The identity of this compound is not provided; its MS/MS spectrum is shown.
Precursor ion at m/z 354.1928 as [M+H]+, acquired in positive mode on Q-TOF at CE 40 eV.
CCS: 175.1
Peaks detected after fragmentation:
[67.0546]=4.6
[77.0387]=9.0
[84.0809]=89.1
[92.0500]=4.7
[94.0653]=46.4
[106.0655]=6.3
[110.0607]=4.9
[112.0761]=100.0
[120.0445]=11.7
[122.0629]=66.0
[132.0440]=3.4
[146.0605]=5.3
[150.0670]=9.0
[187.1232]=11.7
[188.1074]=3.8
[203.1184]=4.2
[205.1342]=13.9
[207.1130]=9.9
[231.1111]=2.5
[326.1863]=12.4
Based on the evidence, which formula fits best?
C19H23N5O2
What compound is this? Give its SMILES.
O=C(Nc1ccccc1)C1CCCN(C(=O)C2CCc3[nH]nnc3C2)C1
